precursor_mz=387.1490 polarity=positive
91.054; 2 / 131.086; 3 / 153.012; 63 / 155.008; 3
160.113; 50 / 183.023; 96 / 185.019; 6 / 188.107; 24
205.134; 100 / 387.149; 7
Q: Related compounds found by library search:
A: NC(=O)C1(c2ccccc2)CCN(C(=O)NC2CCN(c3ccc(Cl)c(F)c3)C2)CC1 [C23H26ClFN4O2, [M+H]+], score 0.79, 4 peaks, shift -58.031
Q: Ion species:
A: [M+H]+
Q: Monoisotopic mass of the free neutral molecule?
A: 386.1413
Q: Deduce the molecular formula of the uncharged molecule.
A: C19H22N4O3S
Q: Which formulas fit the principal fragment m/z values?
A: 205.134 C12H17N2O+, 160.113 C11H14N+, 153.012 C6H5N2OS+
Q: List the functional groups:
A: amide, urea, benzene ring, piperidine, thiazole
Q: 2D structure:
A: NC(=O)C1(c2ccccc2)CCN(C(=O)Nc2nc3c(s2)COCC3)CC1
Q: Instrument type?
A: Bruker timsTOF Pro 2
Q: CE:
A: stepped 20/40/60 eV
Q: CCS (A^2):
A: 195.5
